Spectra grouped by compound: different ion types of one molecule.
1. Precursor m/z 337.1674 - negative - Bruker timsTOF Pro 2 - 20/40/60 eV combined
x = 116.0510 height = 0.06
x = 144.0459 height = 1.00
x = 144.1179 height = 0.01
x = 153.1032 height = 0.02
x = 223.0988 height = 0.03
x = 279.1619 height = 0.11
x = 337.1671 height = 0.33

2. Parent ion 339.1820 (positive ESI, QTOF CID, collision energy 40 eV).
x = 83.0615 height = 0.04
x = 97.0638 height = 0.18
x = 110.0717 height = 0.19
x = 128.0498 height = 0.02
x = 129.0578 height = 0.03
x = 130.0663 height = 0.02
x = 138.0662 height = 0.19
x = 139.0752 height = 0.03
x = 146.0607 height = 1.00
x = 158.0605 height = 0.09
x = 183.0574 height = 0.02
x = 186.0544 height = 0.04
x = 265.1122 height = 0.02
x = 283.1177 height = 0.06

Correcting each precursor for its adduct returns 338.1747 from 337.1674 as [M-H]-; 338.1747 from 339.1820 as [M+H]+.
{"formula": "C19H22N4O2", "fragments": "from the [M+H]+ precursor, 283.1177 C15H15N4O2+, 158.0605 C10H8NO+, 146.0607 C9H8NO+, 138.0662 C6H8N3O+, 110.0717 C5H8N3+", "smiles": "Cc1cc(NC(=O)COc2ccc3ncccc3c2)n(C(C)(C)C)n1"}
